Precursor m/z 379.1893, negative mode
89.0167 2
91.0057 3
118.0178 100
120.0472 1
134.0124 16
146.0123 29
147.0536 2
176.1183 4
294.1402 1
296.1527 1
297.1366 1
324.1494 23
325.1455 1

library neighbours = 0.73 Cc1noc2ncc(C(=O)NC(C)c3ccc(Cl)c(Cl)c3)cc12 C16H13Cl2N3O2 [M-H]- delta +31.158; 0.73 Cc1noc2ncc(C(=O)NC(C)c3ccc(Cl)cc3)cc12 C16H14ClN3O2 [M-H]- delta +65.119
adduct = [M-H]-
neutral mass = 380.1961
candidate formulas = C20H24N6O2 (+1.3 ppm), C24H28O4 (-5.7 ppm), C13H29N6O5P (+7.6 ppm); 64 CHNOPSFCl formulas within 10 ppm
formula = C20H24N6O2
groups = amide, tertiary amine, pyridine, piperazine
smiles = CCc1noc2ncc(C(=O)NCc3ccnc(N4CCN(C)CC4)c3)cc12
name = 3-ethyl-N-{[2-(4-methylpiperazin-1-yl)pyridin-4-yl]methyl}-[1,2]oxazolo[5,4-b]pyridine-5-carboxamide
instrument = Bruker timsTOF Pro 2
collision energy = 40 eV
ccs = 204.1
